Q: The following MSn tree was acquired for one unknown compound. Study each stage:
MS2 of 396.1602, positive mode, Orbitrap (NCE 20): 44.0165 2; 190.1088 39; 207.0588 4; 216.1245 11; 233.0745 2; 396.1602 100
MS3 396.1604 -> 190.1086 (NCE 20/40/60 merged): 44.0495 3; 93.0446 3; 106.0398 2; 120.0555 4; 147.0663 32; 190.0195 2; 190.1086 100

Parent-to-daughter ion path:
C19H22N7OS+ -(C10H10N2OS)-> C9H12N5+
adduct: [M+H]+
formula: C19H21N7OS
smiles: COc1cccc2sc(N3CCN(c4nc(C)nc5c4cnn5C)CC3)nc12
